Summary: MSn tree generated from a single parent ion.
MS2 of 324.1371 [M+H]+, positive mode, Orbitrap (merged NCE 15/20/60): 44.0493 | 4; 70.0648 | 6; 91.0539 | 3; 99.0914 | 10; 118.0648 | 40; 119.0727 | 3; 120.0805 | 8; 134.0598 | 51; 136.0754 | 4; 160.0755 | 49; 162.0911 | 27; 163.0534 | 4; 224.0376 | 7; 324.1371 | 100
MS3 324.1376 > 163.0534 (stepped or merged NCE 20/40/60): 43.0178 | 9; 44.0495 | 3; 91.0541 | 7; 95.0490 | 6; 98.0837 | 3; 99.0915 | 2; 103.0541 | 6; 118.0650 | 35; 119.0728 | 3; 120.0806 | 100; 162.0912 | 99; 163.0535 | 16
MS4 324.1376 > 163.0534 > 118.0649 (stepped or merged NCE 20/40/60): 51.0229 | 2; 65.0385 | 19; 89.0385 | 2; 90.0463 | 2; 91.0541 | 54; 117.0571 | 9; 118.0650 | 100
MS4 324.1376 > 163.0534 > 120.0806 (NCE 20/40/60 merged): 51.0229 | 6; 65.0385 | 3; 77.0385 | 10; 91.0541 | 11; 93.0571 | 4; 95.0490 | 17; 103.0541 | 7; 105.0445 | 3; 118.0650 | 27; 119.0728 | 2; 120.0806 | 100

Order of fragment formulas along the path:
C15H22N3O3S+ -(C10H11NO)-> C5H11N2O2S+
From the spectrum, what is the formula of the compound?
C15H21N3O3S
Canonical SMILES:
CC(=O)N1CCc2cc(S(=O)(=O)N3CCCNCC3)ccc21
